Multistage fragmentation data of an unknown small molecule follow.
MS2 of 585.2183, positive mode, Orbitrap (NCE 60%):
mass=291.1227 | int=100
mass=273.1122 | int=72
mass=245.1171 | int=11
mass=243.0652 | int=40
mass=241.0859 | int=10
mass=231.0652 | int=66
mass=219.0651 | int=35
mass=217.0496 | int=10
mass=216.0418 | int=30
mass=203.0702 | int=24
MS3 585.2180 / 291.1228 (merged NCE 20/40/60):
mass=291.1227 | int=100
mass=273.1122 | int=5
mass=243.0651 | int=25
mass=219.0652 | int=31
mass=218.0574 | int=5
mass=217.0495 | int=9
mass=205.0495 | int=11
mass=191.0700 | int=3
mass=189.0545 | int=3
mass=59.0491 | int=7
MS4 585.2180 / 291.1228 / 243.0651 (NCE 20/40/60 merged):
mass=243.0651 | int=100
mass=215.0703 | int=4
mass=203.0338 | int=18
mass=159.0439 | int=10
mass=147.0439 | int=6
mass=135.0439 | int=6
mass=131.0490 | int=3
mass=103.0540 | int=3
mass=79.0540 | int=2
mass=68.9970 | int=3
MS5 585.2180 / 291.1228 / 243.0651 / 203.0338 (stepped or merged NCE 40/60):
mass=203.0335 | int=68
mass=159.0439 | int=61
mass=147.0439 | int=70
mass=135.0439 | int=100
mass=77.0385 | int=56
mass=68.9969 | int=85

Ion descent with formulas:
C27H37O14+, minus C11H18O9 gives C16H19O5+, minus C2H8O gives C14H11O4+, minus C3H4 gives C11H7O4+
{"adduct": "[M+H]+", "formula": "C27H36O14", "class": "Organoheterocyclic compounds / Benzopyrans", "smiles": "COc1c2c(cc3oc(C)cc(=O)c13)OC(C(C)(C)OC1OC(COC3OCC(O)(CO)C3O)C(O)C(O)C1O)C2"}
